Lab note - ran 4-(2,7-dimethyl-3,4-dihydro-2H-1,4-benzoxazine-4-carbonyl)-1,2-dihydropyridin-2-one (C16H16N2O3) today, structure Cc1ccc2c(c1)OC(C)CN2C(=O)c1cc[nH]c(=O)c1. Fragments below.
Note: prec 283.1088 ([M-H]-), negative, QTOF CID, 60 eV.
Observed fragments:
peak_mz: [93.0226, 148.0402, 121.0529, 94.0322, 122.0622, 133.0751, 108.0445, 162.0926, 118.0297, 106.0424, 150.0583, 107.0507]
RelativeIntensity: [1.00, 0.43, 0.42, 0.17, 0.06, 0.05, 0.04, 0.03, 0.03, 0.02, 0.02, 0.02]
label: ["C5H3NO-", "C8H6NO2-", "C7H7NO-", null, "C7H8NO-", null, null, "C10H12NO-", "C7H4NO-", "C7H6O-", null, "C7H7O-"]
